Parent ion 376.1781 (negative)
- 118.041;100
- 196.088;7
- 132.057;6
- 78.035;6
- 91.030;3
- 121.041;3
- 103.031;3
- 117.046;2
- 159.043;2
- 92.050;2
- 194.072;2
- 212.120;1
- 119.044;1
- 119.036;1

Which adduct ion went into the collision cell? [M-H]-
State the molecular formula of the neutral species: C21H23N5O2
Elemental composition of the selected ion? C21H22N5O2-
Which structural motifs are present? amide, nitrile, pyridine, piperidine
What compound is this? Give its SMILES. N#Cc1cccnc1NC1CCOC1C1CCN(C(=O)c2ccncc2)CC1
Which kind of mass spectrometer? Bruker timsTOF Pro 2
Collision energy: 60 eV
CCS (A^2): 194.4
